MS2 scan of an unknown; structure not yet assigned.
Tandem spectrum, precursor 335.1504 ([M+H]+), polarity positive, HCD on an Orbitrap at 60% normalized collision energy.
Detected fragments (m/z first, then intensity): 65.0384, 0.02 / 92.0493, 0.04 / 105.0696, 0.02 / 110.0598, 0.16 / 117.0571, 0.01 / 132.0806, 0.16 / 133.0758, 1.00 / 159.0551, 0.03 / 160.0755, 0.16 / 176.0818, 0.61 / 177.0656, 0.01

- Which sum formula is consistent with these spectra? C19H18N4O2
- Substructures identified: amide, lactam, benzene ring, pyridine, imidazole
- Putative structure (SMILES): O=C1Cc2cc(C(C)NC(=O)c3cnc4ccc(C)cn34)ccc2N1
- Can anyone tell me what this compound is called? 6-methyl-N-[1-(2-oxo-2,3-dihydro-1H-indol-5-yl)ethyl]imidazo[1,2-a]pyridine-3-carboxamide
